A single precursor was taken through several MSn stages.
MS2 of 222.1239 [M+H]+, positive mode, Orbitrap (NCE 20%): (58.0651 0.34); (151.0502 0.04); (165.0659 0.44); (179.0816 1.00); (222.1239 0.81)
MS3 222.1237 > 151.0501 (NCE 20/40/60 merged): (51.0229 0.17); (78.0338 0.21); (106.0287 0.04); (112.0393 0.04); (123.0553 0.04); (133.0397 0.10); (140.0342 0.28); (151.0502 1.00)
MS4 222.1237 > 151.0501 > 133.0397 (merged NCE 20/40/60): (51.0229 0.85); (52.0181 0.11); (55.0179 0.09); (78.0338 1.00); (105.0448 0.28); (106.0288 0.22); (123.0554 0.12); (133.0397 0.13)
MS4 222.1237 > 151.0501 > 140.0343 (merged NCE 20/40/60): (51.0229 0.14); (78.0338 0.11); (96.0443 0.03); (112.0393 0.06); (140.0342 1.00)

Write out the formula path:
C11H16N3O2+ -(C4H9N)-> C7H7N2O2+ -(H2O)-> C7H5N2O+
FORMULA: C11H15N3O2
SMILES: O=C(O)c1ccc(N2CCCNCC2)nc1
